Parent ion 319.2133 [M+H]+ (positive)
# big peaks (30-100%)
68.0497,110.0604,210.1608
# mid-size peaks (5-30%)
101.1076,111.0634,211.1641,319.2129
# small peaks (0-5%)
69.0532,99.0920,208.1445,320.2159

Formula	C17H26N4O2
Groups	tertiary amine, piperazine
Smiles	c1(CN2CCN(Cc3c(C)noc3C)C(C)C2)c(C)noc1C
Instrument	Bruker timsTOF Pro 2
Collision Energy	20/40/60 eV combined
Ccs	182.7
